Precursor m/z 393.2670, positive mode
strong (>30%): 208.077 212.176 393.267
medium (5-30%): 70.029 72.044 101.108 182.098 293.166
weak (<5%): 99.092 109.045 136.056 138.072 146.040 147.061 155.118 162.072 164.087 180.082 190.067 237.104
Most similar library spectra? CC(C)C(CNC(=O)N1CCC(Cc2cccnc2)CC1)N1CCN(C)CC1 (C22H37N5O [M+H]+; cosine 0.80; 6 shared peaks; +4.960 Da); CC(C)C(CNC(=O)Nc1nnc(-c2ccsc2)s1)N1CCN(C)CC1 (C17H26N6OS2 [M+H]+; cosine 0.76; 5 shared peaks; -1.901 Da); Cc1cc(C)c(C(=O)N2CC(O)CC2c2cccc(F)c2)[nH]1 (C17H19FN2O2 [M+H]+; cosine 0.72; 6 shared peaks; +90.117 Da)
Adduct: [M+H]+
What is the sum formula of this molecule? C21H33FN4O2
Structure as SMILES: CC(C)C(CNC(=O)N1CCOC(c2cccc(F)c2)C1)N1CCN(C)CC1
MS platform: Bruker timsTOF Pro 2
CE: 20/40/60 eV combined
Collision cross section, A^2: 198.3
